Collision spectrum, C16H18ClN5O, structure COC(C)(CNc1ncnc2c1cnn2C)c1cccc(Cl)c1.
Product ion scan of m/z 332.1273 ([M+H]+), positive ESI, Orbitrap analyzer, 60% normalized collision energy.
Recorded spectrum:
116.0621 100 C9H8+
115.0543 82 C9H7+
150.0775 34 C6H8N5+
151.0311 12 C9H8Cl+
125.0153 9 C7H6Cl+
174.0777 8 C8H8N5+
133.0510 8 C6H5N4+
149.0824 6
